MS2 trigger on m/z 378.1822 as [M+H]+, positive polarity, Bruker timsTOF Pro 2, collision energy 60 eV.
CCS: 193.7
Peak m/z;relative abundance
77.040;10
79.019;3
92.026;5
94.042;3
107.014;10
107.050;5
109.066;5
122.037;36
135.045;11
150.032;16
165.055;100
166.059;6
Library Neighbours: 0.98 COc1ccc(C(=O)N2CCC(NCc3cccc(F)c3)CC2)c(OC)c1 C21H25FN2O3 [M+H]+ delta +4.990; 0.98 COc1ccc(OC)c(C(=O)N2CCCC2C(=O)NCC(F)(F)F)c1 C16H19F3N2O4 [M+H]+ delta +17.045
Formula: C22H23N3O3
Fragments: 165.055 C9H9O3+, 150.032 C11H4N+, 135.045 C8H7O2+, 107.050 C7H7O+, 77.040 C6H5+
Diagnostic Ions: 135.045 = methylenedioxybenzyl or methoxybenzoyl; 77.040 = phenyl
Smiles: c1ccccc1-n1nc(C2CC2)c(C)c1NC(=O)c1ccc(OC)cc1OC
